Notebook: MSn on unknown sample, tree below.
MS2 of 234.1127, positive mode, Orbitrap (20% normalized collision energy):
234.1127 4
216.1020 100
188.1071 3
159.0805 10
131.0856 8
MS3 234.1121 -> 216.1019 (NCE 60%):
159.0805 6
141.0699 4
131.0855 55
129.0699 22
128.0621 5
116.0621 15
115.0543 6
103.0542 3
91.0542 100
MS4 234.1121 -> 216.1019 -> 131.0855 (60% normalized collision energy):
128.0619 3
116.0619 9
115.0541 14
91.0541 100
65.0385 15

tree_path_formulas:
C13H16NO3+ -(H2O)-> C13H14NO2+ -(C3H3NO2)-> C10H11+
Question: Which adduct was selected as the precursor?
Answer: [M+H]+
Question: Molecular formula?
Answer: C13H15NO3
Question: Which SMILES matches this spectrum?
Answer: CN1CCC(Cc2ccccc2)(C(=O)O)C1=O
Question: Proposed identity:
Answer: 3-benzyl-1-methyl-2-oxopyrrolidine-3-carboxylic acid
